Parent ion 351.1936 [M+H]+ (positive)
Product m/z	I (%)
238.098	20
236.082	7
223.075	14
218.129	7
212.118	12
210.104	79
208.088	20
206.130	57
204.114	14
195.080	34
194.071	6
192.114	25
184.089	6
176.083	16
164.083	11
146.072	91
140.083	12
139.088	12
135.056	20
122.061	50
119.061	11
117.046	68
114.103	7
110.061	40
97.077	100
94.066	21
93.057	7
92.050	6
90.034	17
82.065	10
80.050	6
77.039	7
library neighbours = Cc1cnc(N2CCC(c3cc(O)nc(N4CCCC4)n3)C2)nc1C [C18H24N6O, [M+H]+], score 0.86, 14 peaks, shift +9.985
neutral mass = 350.1855
candidate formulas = C16H31FN2OS2 (+0.4 ppm), C16H31O6P (+1.4 ppm), C19H22N6O (+2.3 ppm), C16H28F2N2O2S (+6.8 ppm); 41 CHNOPSFCl formulas within 10 ppm
formula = C19H22N6O
precursor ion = C19H23N6O+
smiles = Cc1nc(N2CCC(c3cc(O)nc(N4CCCC4)n3)C2)ccc1C#N
instrument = Bruker timsTOF Pro 2
collision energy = 60 eV
ccs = 186.4
